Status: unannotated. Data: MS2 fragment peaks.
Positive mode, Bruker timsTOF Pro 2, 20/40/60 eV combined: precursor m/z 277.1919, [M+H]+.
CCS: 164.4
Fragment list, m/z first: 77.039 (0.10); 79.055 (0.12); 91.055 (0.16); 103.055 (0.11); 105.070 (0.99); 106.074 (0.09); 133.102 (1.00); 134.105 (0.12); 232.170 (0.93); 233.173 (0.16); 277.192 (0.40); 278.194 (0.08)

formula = C16H24N2O2
smiles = CCc1ccc(CCN2CCOC(C)C2C(N)=O)cc1
